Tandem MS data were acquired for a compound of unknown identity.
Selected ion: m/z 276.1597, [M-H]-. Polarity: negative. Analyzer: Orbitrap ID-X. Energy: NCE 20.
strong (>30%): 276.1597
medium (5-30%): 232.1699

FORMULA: C16H23NO3
NAME: 2-[(4-tert-butylphenyl)formamido]-3-methylbutanoic acid
SMILES: CC(C)C(NC(=O)c1ccc(C(C)(C)C)cc1)C(=O)O
